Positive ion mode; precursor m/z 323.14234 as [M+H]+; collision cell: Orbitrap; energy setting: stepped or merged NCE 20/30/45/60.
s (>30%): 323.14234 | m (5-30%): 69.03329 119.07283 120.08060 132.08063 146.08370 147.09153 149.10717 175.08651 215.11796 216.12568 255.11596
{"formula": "C16H22N2O3S", "smiles": "C1c2cc(NS(=O)(=O)C(C)C)ccc2CCN1C(=O)C1CC1"}
